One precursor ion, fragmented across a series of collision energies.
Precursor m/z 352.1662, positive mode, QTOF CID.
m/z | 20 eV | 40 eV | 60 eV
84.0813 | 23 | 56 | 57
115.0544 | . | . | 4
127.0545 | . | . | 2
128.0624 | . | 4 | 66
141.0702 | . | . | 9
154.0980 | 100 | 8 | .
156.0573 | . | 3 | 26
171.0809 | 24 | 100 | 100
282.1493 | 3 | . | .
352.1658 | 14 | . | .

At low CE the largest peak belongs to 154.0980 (C7H12N3O+); by high CE, 171.0809 (C12H11O+) is largest.
Adduct: [M+H]+
Fragments: 171.0809 C12H11O+; 156.0573 C9H6N3+; 154.0980 C7H12N3O+; 128.0624 C10H8+; 84.0813 C5H10N+
Formula: C20H21N3O3
Smiles: o1cnc(C2CCCCN2C(=O)Cc2cccc3ccc(OC)cc23)n1
Name: 2-(7-methoxynaphthalen-1-yl)-1-[2-(1,2,4-oxadiazol-3-yl)piperidin-1-yl]ethan-1-one
